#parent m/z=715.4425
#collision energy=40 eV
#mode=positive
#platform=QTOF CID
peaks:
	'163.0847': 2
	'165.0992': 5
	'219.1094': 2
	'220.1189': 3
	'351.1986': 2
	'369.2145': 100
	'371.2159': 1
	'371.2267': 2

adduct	[2M+Na]+
formula	C20H30N2O3
name	4-methyl-1-{2-[5-methyl-2-(propan-2-yl)phenoxy]propanoyl}piperidine-2-carboxamide
smiles	O(c1cc(C)ccc1C(C)C)C(C)C(=O)N1CCC(C)CC1C(N)=O
